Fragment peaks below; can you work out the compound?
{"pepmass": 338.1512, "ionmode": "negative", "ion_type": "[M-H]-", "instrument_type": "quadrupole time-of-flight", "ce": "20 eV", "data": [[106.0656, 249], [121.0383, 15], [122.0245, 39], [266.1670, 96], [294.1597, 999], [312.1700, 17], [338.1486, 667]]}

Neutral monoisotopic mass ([M-H]-): 338.1512 + 1.0073 = 339.1585 Da
For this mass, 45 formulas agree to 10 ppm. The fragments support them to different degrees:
C19H21N3O3 +0.5 ppm, 98%
C9H19F2N9O3 +1.7 ppm, 99%
C16H22FN3O4 -2.8 ppm, 99%
Tie-break: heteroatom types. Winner C19H21N3O3 (+0.5 ppm, RDBE 11); runner-up C9H19F2N9O3 needs more element kinds.
Reading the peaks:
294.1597 C18H20N3O-, loss of carbon dioxide (CO2)
266.1670 C17H20N3-, loss of C2O3
122.0245 C6H4NO2-, loss of C13H16N2O
106.0656 C7H8N-, loss of C12H12N2O3
Structure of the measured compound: 4-{4-[methyl(phenyl)amino]piperidine-1-carbonyl}pyridine-2-carboxylic acid, C19H21N3O3, CN(c1ccccc1)C1CCN(C(=O)c2ccnc(C(=O)O)c2)CC1.
